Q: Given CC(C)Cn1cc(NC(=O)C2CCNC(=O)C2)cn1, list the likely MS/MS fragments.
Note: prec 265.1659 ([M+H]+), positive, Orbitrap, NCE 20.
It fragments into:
Big peaks (>30%):
265.166	140.118	126.055
Mid-size peaks (5-30%):
248.139	247.155	208.108
Small peaks (<5%):
166.097	98.060
